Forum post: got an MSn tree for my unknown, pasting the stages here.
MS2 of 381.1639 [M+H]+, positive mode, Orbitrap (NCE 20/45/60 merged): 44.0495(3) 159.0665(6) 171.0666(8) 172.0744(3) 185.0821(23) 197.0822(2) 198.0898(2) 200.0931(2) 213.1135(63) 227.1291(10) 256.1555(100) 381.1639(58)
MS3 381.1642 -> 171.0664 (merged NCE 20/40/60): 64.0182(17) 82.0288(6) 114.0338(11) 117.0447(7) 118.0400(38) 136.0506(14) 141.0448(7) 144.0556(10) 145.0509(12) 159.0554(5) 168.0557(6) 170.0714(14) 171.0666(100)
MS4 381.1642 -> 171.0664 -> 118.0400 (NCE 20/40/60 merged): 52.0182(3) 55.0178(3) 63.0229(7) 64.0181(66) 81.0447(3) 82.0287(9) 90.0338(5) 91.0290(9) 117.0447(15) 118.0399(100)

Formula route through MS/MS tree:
C17H20F3N6O+ -(C8H13F3N2O)-> C9H7N4+ -(C3H3N)-> C6H4N3+
- State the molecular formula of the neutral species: C17H19F3N6O
- Candidate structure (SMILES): CCC1CN(C(=O)NCC(F)(F)F)CC1c1cnc2cnc3[nH]ccc3n12
- Compound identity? Upadacitinib
